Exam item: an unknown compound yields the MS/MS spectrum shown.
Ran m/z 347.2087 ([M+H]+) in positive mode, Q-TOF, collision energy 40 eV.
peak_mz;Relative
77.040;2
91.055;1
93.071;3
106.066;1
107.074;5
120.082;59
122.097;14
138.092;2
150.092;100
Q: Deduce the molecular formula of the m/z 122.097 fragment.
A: C8H12N+
Q: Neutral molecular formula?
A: C18H26N4O3
Q: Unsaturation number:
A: 8
Q: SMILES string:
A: COc1nc(C)cc(C)c1CN1CCCC(O)(Cc2nc(C)no2)C1
